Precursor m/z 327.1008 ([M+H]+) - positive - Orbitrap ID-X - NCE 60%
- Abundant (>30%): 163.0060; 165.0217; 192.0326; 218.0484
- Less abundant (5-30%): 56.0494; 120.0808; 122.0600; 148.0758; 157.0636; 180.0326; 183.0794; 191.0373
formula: C17H15ClN4O
smiles: Cc1cc(OC2CN(c3ncnc4ccc(Cl)cc34)C2)ccn1
